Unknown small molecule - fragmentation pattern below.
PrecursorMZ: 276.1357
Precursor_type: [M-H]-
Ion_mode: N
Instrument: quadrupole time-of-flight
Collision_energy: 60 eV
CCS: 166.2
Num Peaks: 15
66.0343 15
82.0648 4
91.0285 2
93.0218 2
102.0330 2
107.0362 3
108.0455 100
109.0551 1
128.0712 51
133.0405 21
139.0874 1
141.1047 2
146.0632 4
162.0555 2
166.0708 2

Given [M-H]-, one obtains M = 276.1357 + 1.0073 = 277.1430 Da.
Note: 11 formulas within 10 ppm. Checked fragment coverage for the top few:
C14H19N3O3 +1.2 ppm, 95%
C11H20FN3O4 -2.9 ppm, 88%
C9H20ClN7O +4.3 ppm, 86%
Going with C14H19N3O3 here - most fragments fit it, +1.2 ppm off, RDBE 7.
Going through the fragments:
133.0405 C7H5N2O-, loss of C7H13NO2
108.0455 C6H6NO-, loss of C8H12N2O2
82.0648 C5H8N-, loss of C9H10N2O3
66.0343 C4H4N-, loss of C10H14N2O3
Here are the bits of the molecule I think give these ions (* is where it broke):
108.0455 *c1ccc(C)[nH]c1=O
82.0648 *C1CCCCN1*
The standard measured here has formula C14H19N3O3 and structure O=C(c1ccc(C)[nH]c1=O)N1CCCCC1C(=O)NC.
